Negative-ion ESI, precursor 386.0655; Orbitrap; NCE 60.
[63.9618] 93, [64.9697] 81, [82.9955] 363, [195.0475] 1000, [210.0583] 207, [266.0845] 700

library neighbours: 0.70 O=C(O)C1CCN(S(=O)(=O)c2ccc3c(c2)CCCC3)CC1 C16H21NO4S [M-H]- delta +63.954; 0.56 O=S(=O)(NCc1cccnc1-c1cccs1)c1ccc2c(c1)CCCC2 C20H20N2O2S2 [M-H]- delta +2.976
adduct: [M+Cl]-
neutral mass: 351.0963
candidate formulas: C17H21NO3S2 (-0.5 ppm), C9H23ClFN5O2S2 (-1.4 ppm), C12H22ClF3NO3P (-4.8 ppm); 46 CHNOPSFCl formulas within 5 ppm
formula: C17H21NO3S2
fragments: 266.0845 C13H16NO3S-, 82.9955 C4H3S-, 63.9618 O2S-
smiles: c12ccc(S(=O)(=O)NCC(C)(O)c3cccs3)cc1CCCC2
